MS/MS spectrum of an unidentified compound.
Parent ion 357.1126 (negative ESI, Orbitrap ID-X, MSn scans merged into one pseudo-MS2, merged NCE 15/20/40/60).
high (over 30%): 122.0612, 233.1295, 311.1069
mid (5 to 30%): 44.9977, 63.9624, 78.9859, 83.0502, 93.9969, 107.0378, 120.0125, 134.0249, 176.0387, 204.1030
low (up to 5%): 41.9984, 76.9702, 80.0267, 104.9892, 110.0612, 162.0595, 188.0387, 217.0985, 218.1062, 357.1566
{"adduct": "[M+HCOO]-", "formula": "C14H20N2O4S", "smiles": "COc1ccccc1NC(=O)C1CCCN(S(C)(=O)=O)C1", "name": "N-(2-methoxyphenyl)-1-(methylsulfonyl)piperidine-3-carboxamide"}
